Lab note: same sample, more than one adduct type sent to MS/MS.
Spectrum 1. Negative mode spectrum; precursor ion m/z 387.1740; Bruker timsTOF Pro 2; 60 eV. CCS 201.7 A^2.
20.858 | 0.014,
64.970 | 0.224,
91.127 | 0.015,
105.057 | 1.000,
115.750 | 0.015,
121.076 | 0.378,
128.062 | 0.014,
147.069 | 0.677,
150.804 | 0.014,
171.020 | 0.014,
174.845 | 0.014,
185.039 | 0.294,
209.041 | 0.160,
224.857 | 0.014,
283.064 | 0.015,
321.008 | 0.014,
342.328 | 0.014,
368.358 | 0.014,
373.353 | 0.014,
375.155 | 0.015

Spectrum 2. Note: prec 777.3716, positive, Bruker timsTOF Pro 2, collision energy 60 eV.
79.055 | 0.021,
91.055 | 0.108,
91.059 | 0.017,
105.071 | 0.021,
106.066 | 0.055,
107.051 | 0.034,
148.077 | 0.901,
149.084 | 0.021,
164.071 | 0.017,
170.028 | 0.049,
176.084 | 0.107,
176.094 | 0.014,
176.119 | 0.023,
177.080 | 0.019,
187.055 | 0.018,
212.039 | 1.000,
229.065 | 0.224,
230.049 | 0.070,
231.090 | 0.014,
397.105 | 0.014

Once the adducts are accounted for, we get 388.1813 from 387.1740 as [M-H]-, 388.1822 from 777.3716 as [2M+H]+.
{"formula": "C21H28N2O3S", "fragments": "from the [M-H]- precursor, 185.039 C7H9N2O2S-, 147.069 C9H9NO-, 64.970 HO2S-", "smiles": "CCCC(CCc1ccccc1)NS(=O)(=O)c1ccc(C)c(NC(C)=O)c1"}
